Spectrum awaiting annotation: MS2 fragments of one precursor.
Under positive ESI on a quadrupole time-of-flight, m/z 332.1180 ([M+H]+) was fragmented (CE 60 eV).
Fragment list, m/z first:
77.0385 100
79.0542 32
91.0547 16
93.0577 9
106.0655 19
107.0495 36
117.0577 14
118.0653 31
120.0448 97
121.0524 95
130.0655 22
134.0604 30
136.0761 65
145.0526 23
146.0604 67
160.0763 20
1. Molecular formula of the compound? C15H17N5O2S
2. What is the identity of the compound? 1-(2-methoxyphenyl)-3-{[1-(prop-2-en-1-yl)-1H-1,2,3,4-tetrazol-5-yl]sulfanyl}pyrrolidin-2-one
3. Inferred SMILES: C=CCn1nnnc1SC1CCN(c2ccccc2OC)C1=O
